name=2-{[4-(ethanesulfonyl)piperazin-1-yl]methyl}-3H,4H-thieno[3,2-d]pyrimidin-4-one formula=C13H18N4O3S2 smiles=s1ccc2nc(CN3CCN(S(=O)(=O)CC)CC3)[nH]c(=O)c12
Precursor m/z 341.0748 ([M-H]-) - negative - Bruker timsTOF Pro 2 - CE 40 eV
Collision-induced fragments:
79.981  13.3 H2NO2S-
93.002  3.2 C2H5O2S-
108.012  36.9 C2H6NO2S-
149.989  2.8 C6H2N2OS-
163.033  2.6
164.005  100.0 C7H4N2OS-
175.992  4.0 C7H2N3OS-
177.012  3.4
190.008  39.7 C8H4N3OS-
191.028  3.8 C9H7N2OS-
192.023  8.7 C8H6N3OS-
204.023  2.4 C9H6N3OS-
206.039  66.5 C9H8N3OS-
220.055  61.7 C10H10N3OS-
232.055  4.7 C11H10N3OS-
247.065  4.1 C11H11N4OS-
249.081  41.6 C11H13N4OS-
341.073  18.4 C13H17N4O3S2-
CCS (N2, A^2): 172.6
